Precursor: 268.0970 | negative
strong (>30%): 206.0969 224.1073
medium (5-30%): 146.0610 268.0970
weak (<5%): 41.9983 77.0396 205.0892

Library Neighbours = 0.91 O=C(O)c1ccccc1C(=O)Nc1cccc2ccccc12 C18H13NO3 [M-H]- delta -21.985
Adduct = [M-H]-
Formula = C16H15NO3
Precursor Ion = C16H14NO3-
Fragments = 224.1073 C15H14NO-; 206.0969 C15H12N-; 205.0892 C15H11N-; 146.0610 C9H8NO-
Diagnostic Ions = 41.9983 = cyanate
Class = Benzenoids > Benzene and substituted derivatives > Anilides
Smiles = c1(C)cccc(C)c1NC(=O)c1ccccc1C(=O)O
Name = Ftaxilide
Instrument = Orbitrap ID-X, MSn scans merged into one pseudo-MS2
Collision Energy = merged NCE 15/20/40/60
